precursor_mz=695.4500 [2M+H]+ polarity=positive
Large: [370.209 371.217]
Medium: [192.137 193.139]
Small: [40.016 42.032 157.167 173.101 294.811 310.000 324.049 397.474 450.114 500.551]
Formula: C19H29N3O3
Fragments: 192.137 C12H18NO+
Name: {3,3-dimethyl-1-oxo-1-[4-(phenoxymethyl)piperidin-1-yl]butan-2-yl}urea
Smiles: c1ccc(OCC2CCN(C(=O)C(NC(N)=O)C(C)(C)C)CC2)cc1
Instrument: Bruker timsTOF Pro 2
Collision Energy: 40 eV
Ccs: 248.9
